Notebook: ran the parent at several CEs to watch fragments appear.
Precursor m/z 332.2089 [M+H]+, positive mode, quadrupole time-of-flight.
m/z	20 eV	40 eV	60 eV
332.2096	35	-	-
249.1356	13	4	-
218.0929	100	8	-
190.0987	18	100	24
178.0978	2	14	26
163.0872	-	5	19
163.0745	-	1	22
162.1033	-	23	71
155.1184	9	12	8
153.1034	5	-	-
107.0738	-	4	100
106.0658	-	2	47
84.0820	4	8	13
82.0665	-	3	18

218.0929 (C11H12N3O2+) dominates at low energy and 107.0738 (C7H9N+) at high energy.
Which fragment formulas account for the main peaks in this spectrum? 249.1356 C12H17N4O2+, 218.0929 C11H12N3O2+, 190.0987 C10H12N3O+, 178.0978 C9H12N3O+, 162.1033 C9H12N3+, 155.1184 C8H15N2O+, 107.0738 C7H9N+, 106.0658 C7H8N+. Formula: C17H25N5O2. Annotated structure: Cc1cc(C)c2c(OCC(=O)N(C)C3CCNCC3)nn(C)c2n1.
